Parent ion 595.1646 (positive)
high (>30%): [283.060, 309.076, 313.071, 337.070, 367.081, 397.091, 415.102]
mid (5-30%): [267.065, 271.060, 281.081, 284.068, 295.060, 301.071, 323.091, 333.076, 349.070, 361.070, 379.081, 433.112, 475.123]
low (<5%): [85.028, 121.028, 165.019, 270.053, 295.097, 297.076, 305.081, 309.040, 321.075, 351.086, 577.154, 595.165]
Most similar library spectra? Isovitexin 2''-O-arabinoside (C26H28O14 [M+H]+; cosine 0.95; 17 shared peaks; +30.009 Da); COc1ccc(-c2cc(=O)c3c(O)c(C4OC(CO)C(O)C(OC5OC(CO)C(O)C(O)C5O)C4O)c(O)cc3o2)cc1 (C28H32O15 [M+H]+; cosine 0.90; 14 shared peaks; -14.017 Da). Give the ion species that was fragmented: [M+H]+. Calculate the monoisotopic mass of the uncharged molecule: 594.1585. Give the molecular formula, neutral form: C27H30O15. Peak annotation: 415.102 C21H19O9+; 367.081 C20H15O7+; 337.070 C19H13O6+; 313.071 C17H13O6+; 283.060 C16H11O5+. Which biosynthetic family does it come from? Shikimates and Phenylpropanoids; Flavonoids; Flavones. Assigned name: Saponarin. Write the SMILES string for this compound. O=c1cc(-c2ccc(O)cc2)oc2cc(OC3OC(CO)C(O)C(O)C3O)c(C3OC(CO)C(O)C(O)C3O)c(O)c12. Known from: Plagiomnium cuspidatum, Hordeum vulgare, Bryonia dioica, Bryonia alba. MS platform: Orbitrap ID-X. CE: NCE 20/30/60 merged.
